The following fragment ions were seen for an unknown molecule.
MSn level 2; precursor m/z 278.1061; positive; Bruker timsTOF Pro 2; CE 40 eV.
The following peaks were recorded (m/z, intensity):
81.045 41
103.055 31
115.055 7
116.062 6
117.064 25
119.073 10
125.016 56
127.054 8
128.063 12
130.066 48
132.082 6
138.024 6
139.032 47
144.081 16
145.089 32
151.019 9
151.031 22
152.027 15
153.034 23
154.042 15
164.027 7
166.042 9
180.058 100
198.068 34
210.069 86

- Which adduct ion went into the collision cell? [M+H]+
- Predicted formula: C14H16ClN3O
- Best-matching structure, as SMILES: Clc1ccc(C2CN(Cc3ncc[nH]3)CCO2)cc1
- State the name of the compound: 2-(4-chlorophenyl)-4-[(1H-imidazol-2-yl)methyl]morpholine
